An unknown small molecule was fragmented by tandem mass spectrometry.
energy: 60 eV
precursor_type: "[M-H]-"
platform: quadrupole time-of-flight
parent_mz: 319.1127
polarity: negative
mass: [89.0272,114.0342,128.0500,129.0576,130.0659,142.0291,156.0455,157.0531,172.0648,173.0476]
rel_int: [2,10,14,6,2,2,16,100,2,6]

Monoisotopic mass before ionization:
320.1195
Formula, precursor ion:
C16H19N2O3S-
Can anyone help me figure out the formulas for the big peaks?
157.0531 C10H7NO-, 156.0455 C10H6NO-, 128.0500 C9H6N-, 114.0342 C8H4N-
m/z 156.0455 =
C10H6NO-
Proposed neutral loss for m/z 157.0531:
C6H12NO2S
What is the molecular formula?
C16H20N2O3S
Sum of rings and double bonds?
8
Does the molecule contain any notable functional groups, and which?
sulfonamide; benzene ring; pyridine
What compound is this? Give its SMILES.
CCC1(CNS(=O)(=O)c2ccc3[nH]c(=O)c(C)cc3c2)CC1
